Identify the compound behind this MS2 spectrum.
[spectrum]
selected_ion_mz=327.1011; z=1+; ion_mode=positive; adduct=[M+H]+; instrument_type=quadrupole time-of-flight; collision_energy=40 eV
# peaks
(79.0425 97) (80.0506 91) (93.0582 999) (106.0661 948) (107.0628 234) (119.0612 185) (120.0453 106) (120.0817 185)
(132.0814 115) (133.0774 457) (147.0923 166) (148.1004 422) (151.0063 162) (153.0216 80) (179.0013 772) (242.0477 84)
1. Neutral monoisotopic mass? 326.0934
2. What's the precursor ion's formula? C17H16ClN4O+
3. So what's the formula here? C17H15ClN4O
4. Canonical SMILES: O=C(c1cc2cc(Cl)ccn2n1)N(Cc1ccncc1)C1CC1
